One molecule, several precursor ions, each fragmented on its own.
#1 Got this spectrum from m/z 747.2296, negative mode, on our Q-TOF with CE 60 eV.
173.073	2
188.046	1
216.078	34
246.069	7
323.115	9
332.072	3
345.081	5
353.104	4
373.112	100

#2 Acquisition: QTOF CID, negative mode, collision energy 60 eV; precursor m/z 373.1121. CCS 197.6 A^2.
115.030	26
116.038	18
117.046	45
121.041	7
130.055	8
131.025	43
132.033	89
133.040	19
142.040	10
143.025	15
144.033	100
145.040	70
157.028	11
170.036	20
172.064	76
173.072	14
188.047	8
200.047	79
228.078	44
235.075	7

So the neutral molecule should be 374.1184 from 747.2296 as [2M-H]-; 374.1194 from 373.1121 as [M-H]-.
Formula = C18H16F2N4O3
Fragments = from the [M-H]- precursor, 200.047 C10H6N3O2-, 172.064 C10H8N2O-, 145.040 C8H5N2O-, 144.033 C8H4N2O-, 132.033 C7H4N2O-
Smiles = O=C(NCc1ccc(OC(F)F)cn1)c1ccc2c(c1)[nH]c(=O)n2C1CC1
Name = 1-cyclopropyl-N-{[5-(difluoromethoxy)pyridin-2-yl]methyl}-2-oxo-2,3-dihydro-1H-1,3-benzodiazole-5-carboxamide
